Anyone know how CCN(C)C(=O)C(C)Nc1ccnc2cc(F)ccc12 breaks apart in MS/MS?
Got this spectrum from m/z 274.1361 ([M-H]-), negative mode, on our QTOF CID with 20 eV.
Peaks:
146.041 <6> = C9H5FN-
172.044 <14> = C10H5FN2-
187.068 <100> = C11H8FN2-
274.136 <96> = C15H17FN3O-
